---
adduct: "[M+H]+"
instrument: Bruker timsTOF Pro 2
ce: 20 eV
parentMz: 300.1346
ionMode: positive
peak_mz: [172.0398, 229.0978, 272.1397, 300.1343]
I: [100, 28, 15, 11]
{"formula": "C16H17N3O3", "fragments": "272.1397 C15H18N3O2+; 229.0978 C13H13N2O2+; 172.0398 C10H6NO2+", "smiles": "CC1C(=O)NCCCN1C(=O)c1ccc(-c2cnco2)cc1"}
